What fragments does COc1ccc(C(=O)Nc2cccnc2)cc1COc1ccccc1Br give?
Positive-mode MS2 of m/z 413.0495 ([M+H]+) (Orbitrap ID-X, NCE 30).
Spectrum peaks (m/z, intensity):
strong (>30%): 241.097 [C14H13N2O2+] 242.105 [C14H14N2O2+]
medium (5-30%): 184.076 213.102 [C13H13N2O+] 259.108 [C14H15N2O3+] 413.049 [C20H18BrN2O3+]
weak (<5%): 121.039 [C6H5N2O+] 121.065 [C8H9O+] 212.071 [C13H10NO2+] 212.095 [C13H12N2O+] 214.086
